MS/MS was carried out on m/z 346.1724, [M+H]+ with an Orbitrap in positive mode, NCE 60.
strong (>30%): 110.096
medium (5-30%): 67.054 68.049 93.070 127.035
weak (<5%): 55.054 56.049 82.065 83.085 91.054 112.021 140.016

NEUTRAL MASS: 345.1653
PRECURSOR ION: C19H22F2N3O+
FRAGMENTS: 127.035 C7H5F2+, 110.096 C7H12N+, 93.070 C7H9+, 68.049 C4H6N+, 67.054 C5H7+
DIAGNOSTIC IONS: 91.054 = benzyl/tropylium
FORMULA: C19H21F2N3O
RDBE: 10
GROUPS: amide; benzene ring; piperidine; pyrrolidine; pyrazole; aryl fluoride
SMILES: Cc1cnn(C2CC3CCC(C2)N3C(=O)Cc2ccc(F)cc2F)c1
